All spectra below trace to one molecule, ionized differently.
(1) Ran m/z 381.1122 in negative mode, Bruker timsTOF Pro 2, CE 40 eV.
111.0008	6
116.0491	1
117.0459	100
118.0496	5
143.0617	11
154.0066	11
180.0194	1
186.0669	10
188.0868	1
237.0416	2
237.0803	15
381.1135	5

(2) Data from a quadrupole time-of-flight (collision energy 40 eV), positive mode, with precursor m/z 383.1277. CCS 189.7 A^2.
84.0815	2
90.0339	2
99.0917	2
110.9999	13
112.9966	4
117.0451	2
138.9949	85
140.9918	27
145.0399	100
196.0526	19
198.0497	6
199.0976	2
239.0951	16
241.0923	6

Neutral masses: 382.1195 from 381.1122 as [M-H]-; 382.1204 from 383.1277 as [M+H]+.
formula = C20H19ClN4O2
fragments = from the [M+H]+ precursor, 239.0951 C12H16ClN2O+, 196.0526 C10H11ClNO+, 145.0399 C8H5N2O+, 138.9949 C7H4ClO+, 110.9999 C6H4Cl+
smiles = O=C(c1cccc(Cl)c1)N1CCCN(C(=O)c2n[nH]c3ccccc23)CC1
